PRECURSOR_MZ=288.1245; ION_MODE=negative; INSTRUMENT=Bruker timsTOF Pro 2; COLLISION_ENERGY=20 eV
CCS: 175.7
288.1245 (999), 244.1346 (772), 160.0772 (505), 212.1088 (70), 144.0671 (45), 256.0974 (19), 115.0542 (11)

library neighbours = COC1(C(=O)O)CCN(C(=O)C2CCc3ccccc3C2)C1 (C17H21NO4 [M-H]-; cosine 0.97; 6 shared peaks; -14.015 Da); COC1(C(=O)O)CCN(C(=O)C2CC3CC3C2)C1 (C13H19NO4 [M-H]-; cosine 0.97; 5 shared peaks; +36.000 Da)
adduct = [M-H]-
formula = C16H19NO4
fragments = 244.1346 C15H18NO2-, 212.1088 C14H14NO-, 160.0772 C10H10NO-
rdbe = 8
groups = carboxylic acid, amide, methoxy, benzene ring, pyrrolidine
smiles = COC1(C(=O)O)CCN(C(=O)C2Cc3ccccc3C2)C1
